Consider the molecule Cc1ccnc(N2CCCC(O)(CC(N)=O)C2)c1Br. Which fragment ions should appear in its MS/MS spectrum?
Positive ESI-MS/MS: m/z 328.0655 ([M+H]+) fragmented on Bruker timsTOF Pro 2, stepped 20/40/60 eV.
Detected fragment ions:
s [> 30 %]:
198.987 [C7H8BrN2+]	265.034 [C12H14BrN2+]	310.056 [C13H17BrN3O+]	328.066 [C13H19BrN3O2+]
m [5–30 %]:
169.961 [C6H5BrN+]	186.987 [C6H8BrN2+]	269.029 [C11H14BrN2O+]	293.029 [C13H14BrN2O+]
w [≤ 5 %]:
185.108 [C12H13N2+]	225.003 [C9H10BrN2+]	249.003 [C11H10BrN2+]	267.050 [C12H16BrN2+]
Ion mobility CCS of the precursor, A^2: 160.4
